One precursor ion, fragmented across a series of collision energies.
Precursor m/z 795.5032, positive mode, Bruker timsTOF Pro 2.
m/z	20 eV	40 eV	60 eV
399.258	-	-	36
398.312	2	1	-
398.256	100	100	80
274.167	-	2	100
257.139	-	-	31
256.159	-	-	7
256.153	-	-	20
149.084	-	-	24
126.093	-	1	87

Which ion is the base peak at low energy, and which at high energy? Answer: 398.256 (C22H32N5O2+) and 274.167 (C14H20N5O+), respectively.
Ion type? [2M+H]+
What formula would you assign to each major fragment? 398.256 C22H32N5O2+; 274.167 C14H20N5O+; 257.139 C14H17N4O+; 149.084 C7H9N4+; 126.093 C7H12NO+
Identify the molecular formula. C22H31N5O2
Assigned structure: Cc1n[nH]c2ncc(NC(=O)C3CCC(NC(=O)CC4CCCCC4)CC3)cc12
Which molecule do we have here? 4-(2-cyclohexylacetamido)-N-{3-methyl-1H-pyrazolo[3,4-b]pyridin-5-yl}cyclohexane-1-carboxamide
